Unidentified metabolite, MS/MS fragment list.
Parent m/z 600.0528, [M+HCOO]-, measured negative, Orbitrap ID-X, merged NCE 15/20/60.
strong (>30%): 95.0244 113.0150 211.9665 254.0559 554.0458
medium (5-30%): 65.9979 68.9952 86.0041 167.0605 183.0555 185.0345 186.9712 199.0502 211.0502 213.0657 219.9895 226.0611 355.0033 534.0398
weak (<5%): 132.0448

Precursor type [M+HCOO]-; M(neutral) = 600.0528 - 44.9982 = 555.0546 Da.
formula_candidates=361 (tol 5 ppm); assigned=C22H17Cl2F6N3O3; error=-0.9 ppm; rdbe=12
Consistent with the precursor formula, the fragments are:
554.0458 C22H16Cl2F6N3O3-, loss of formic acid from the adduct (CH2O2)
534.0398 C22H15Cl2F5N3O3-, loss of CH3FO2
95.0244 C4H3N2O-, loss of C19H15Cl2F6NO4
68.9952 CF3-, loss of C22H18Cl2F3N3O5
65.9979 C3NO-, loss of C20H18Cl2F6N2O4
The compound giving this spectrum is Fluralaner, C22H17Cl2F6N3O3, SMILES O1N=C(c2ccc(C(=O)NCC(=O)NCC(F)(F)F)c(C)c2)CC1(c1cc(Cl)cc(Cl)c1)C(F)(F)F.
